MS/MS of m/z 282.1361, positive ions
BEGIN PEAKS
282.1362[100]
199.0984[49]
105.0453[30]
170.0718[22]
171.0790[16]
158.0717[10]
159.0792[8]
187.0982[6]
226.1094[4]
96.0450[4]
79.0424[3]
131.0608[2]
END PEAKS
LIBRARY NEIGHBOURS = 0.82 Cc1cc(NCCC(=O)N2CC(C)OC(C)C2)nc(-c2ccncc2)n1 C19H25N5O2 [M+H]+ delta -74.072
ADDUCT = [M+H]+
CANDIDATE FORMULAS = C13H20N3O2P (-1.7 ppm), C15H15N5O (+4.1 ppm), C10H21FN3O3P (-5.8 ppm), C13H25Cl2NO (-8.9 ppm), C12H21F2NO2S (+9.7 ppm); 19 CHNOPSFCl formulas within 10 ppm
FORMULA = C15H15N5O
FRAGMENTS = 199.0984 C11H11N4+; 170.0718 C10H8N3+; 105.0453 C6H5N2+
SMILES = Cc1cc(NCc2cc(C)on2)nc(-c2ccncc2)n1
INSTRUMENT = Bruker timsTOF Pro 2
COLLISION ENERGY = 20/40/60 eV combined
